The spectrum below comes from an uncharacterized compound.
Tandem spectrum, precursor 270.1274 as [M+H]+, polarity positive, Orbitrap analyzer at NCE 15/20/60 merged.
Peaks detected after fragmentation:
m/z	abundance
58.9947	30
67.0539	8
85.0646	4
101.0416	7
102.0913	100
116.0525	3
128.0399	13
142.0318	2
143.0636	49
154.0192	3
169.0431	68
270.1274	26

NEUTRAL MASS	269.1198
FRAGMENTS	169.0431 C7H9N2OS+; 143.0636 C6H11N2S+; 128.0399 C5H8N2S+; 102.0913 C5H12NO+; 67.0539 C5H7+
FORMULA	C12H19N3O2S
GROUPS	urea, thiazole
SMILES	CCc1nc(NC(=O)NCC2CCCO2)sc1C
